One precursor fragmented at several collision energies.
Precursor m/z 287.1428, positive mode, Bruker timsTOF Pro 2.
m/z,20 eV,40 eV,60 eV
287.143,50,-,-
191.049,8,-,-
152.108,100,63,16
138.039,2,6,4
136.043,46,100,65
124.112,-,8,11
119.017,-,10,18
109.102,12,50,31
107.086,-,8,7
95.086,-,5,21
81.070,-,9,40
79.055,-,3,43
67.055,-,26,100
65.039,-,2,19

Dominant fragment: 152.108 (C9H14NO+) at low energy, 67.055 (C5H7+) at high energy.
- What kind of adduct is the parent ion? [M+H]+
- Empirical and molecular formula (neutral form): C13H22N2O3S
- Structure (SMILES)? O=C(NCCC1=CCCCC1)NC1CCS(=O)(=O)C1
